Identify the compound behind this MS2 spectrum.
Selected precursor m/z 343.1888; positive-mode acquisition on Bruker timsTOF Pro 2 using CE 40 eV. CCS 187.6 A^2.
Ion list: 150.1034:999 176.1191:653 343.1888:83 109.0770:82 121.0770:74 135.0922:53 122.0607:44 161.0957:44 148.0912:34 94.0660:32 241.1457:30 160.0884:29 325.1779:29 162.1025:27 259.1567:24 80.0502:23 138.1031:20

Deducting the [M+H]+ adduct from the precursor gives 343.1888 - 1.0073 = 342.1815 Da.
Elemental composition C17H22N6O2 (+3.2 ppm, RDBE 10), picked from 45 formulas within 10 ppm.
Interpreting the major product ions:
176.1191 C10H14N3+, loss of C7H9N3O2
150.1034 C8H12N3+, loss of C9H11N3O2
135.0922 C8H11N2+, loss of C9H12N4O2
122.0607 C7H8NO+, loss of C10H15N5O
121.0770 C7H9N2+, loss of C10H14N4O2
109.0770 C6H9N2+, loss of C11H14N4O2
94.0660 C6H8N+, loss of C11H15N5O2
Product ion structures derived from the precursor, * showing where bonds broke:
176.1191 *C1CN(c2nc(C)nc(C)c2C)C1
121.0770 *c1nc(C)nc(C)c1C
Taken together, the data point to Cc1noc(C2CC(=O)N(C3CN(c4nc(C)nc(C)c4C)C3)C2)n1 (C17H22N6O2).
